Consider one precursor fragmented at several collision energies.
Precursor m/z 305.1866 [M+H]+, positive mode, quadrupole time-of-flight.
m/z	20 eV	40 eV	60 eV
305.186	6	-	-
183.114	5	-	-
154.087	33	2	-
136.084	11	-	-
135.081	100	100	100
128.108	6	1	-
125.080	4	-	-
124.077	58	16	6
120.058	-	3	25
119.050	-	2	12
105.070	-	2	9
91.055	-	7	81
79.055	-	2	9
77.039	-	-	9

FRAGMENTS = 154.087 C8H12NO2+, 135.081 C9H11O+, 124.077 C7H10NO+, 120.058 C8H8O+, 119.050 C8H7O+, 91.055 C7H7+
FORMULA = C17H24N2O3
SMILES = c1cc(OC)c(C)cc1CNC(=O)N1CCOCC1C1CC1
NAME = 3-cyclopropyl-N-[(4-methoxy-3-methylphenyl)methyl]morpholine-4-carboxamide
